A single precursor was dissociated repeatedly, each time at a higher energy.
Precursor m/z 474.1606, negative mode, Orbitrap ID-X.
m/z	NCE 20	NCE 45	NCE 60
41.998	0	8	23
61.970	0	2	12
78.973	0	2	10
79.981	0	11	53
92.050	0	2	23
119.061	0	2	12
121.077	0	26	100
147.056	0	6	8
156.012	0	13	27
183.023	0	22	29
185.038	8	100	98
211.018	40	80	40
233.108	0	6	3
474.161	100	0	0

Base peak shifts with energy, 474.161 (C25H24N5O3S-) first, then 121.077 (C7H9N2-) at the top of the ramp.
Name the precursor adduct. [M-H]-
Key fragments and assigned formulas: 211.018 C8H7N2O3S-, 185.038 C7H9N2O2S-, 183.023 C7H7N2O2S-, 156.012 C6H6NO2S-, 121.077 C7H9N2-, 119.061 C7H7N2-, 79.981 H2NO2S-, 61.970 NOS-
Write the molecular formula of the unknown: C25H25N5O3S
Translate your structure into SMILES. NS(=O)(=O)c1cccc(CNC(=O)NCc2cn(Cc3ccccc3)nc2-c2ccccc2)c1
